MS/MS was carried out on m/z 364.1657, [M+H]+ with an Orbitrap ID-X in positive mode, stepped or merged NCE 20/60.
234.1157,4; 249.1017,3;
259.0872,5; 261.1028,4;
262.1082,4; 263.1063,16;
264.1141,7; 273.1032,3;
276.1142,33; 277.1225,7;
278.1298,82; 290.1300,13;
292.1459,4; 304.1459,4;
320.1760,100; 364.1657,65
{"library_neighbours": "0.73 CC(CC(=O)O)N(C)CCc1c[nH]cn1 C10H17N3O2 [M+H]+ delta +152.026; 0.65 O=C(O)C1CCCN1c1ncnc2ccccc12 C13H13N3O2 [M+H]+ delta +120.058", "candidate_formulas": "C21H21N3O3 (+0.4 ppm), C19H23F2N3S (+1.0 ppm), C16H21F4N3O2 (+3.9 ppm); 33 CHNOPSFCl formulas within 5 ppm", "formula": "C21H21N3O3", "precursor_ion": "C21H22N3O3+", "fragments": "320.1760 C20H22N3O+; 304.1459 C19H18N3O+; 290.1300 C18H16N3O+; 278.1298 C17H16N3O+; 276.1142 C17H14N3O+; 264.1141 C16H14N3O+; 261.1028 C17H13N2O+; 259.0872 C17H11N2O+", "class": "Organoheterocyclic compounds > Quinolines and derivatives > Quinoline carboxylic acids", "smiles": "CNc1ncc(-c2ccc3c(=O)c(C(=O)O)cn(C4CC4)c3c2C)cc1C", "name": "Ozenoxacin"}
